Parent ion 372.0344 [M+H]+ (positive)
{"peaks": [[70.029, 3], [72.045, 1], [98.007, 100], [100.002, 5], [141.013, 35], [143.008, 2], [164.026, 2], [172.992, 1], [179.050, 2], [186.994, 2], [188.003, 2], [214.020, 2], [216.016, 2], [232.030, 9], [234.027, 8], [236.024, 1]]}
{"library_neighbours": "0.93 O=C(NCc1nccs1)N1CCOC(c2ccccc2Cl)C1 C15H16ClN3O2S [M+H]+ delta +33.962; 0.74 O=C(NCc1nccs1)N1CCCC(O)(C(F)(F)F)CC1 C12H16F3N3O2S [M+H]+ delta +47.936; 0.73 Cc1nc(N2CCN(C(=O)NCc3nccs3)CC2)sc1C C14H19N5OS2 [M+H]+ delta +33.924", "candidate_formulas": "C15H15Cl2N3O2S (+2.5 ppm), C12H13Cl2F2N3O4 (+5.4 ppm), C10H7ClFN9O4 (-6.0 ppm), C18H11ClFN3OS (-6.5 ppm); 160 CHNOPSFCl formulas within 10 ppm", "formula": "C15H15Cl2N3O2S", "fragments": "232.030 C10H12Cl2NO+; 141.013 C5H5N2OS+; 98.007 C4H4NS+; 70.029 C3H4NO+", "rdbe": "9", "smiles": "Clc1ccc(C2CN(C(=O)NCc3nccs3)CCO2)cc1Cl", "instrument": "Bruker timsTOF Pro 2", "collision_energy": "40 eV", "ccs": "178.6"}
